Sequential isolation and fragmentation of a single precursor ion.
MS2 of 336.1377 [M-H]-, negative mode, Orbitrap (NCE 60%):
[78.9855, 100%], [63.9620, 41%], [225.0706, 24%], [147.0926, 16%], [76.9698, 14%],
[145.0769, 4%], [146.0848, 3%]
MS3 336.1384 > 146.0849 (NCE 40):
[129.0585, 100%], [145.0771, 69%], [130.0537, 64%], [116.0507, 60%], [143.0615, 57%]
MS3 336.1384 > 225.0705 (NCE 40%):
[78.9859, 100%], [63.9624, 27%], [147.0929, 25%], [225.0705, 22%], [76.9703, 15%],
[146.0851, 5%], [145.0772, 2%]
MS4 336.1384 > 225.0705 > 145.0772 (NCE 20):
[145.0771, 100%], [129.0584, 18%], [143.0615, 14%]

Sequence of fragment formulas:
C16H22N3O3S- -(C7H12NO3S)-> C9H10N2-
C16H22N3O3S- -(C6H9NO)-> C10H13N2O2S- -(CH4O2S)-> C9H9N2-
- State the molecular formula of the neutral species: C16H23N3O3S
- So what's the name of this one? N-(cyclobutylmethyl)-5-methanesulfonamido-1,2,3,4-tetrahydroisoquinoline-2-carboxamide
- Translate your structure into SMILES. CS(=O)(=O)Nc1cccc2c1CCN(C(=O)NCC1CCC1)C2
